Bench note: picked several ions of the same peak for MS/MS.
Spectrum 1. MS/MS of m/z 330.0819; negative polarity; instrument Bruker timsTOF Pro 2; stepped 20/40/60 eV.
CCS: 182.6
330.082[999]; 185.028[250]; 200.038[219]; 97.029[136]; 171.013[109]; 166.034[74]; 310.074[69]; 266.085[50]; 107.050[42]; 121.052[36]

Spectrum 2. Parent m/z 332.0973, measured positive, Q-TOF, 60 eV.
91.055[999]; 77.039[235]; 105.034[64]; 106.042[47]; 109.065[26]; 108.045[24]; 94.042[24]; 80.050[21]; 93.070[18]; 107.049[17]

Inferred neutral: 331.0892 from 330.0819 as [M-H]-, 331.0900 from 332.0973 as [M+H]+
Candidate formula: C14H18FNO5S
Annotated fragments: from the [M-H]- precursor, 200.038 C8H10NO3S-; 185.028 C8H9O3S-; 171.013 C7H7O3S-; 166.034 C5H9FNO2S-; 97.029 C5H5O2-
What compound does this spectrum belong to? 2-fluoro-2-[1-(2-methoxy-5-methylbenzenesulfonyl)pyrrolidin-3-yl]acetic acid
Canonical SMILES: COc1ccc(C)cc1S(=O)(=O)N1CCC(C(F)C(=O)O)C1
